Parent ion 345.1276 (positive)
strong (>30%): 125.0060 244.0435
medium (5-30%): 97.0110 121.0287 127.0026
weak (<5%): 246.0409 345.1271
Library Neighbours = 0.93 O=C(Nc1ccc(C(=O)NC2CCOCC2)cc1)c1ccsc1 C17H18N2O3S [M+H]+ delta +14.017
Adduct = [M+H]+
Formula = C18H20N2O3S
Fragments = 244.0435 C13H10NO2S+; 125.0060 C6H5OS+; 97.0110 C5H5S+
Smiles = Cc1cscc1C(=O)Nc1ccc(C(=O)NC2CCOCC2)cc1
Name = 4-methyl-N-{4-[(oxan-4-yl)carbamoyl]phenyl}thiophene-3-carboxamide
Instrument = Bruker timsTOF Pro 2
Collision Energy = 20/40/60 eV combined
Ccs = 192.3
